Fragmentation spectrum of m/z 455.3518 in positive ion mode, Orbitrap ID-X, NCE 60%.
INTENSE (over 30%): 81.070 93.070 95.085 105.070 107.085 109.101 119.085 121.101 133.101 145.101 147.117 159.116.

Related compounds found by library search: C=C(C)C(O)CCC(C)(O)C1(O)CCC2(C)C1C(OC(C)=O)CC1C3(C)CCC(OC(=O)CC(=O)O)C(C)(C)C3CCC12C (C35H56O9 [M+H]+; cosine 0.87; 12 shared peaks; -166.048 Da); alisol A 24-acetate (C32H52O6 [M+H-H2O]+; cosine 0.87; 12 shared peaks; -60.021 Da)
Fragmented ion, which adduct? [M+H]+
Neutral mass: 454.3447
From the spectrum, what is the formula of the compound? C30H46O3
What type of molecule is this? Prenol lipids / Triterpenoids
Substructure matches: lactone; alcohol
What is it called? 3-Hydroxy-11-ursen-28,13-olide
Structure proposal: CC1CCC23CCC4(C)C5(C)CCC6C(C)(C)C(O)CCC6(C)C5C=CC4(OC2=O)C3C1C
Taxa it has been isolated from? Eucalyptus tereticornis, Eucalyptus camaldulensis
